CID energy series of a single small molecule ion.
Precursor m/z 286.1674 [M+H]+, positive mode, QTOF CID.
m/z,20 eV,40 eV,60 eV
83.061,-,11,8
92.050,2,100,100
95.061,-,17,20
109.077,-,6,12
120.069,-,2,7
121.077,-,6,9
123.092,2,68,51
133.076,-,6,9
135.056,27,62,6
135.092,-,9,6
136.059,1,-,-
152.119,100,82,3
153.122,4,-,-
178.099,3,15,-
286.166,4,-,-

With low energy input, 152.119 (C8H14N3+) is the prominent product ion; with high energy input, 92.050 (C6H6N+) is.
Formula: C15H19N5O
Smiles: Cn1ccnc1C1CCN(C(=O)NCc2ccccn2)C1
